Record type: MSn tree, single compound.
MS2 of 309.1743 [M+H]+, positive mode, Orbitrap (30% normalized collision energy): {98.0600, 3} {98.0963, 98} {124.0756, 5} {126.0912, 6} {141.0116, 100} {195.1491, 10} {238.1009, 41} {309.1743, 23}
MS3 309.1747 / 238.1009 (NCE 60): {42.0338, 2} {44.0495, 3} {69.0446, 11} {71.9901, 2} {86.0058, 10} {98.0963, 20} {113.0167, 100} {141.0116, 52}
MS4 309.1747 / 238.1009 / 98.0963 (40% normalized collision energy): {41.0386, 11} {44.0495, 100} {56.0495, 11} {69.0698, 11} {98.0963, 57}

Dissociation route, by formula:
C15H25N4OS+, minus C4H9N gives C11H16N3OS+, minus C5H4N2OS gives C6H12N+
Which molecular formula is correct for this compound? C15H24N4OS. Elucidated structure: CNc1ncc(C(=O)N2CCCC(N3CCCC3)CC2)s1.
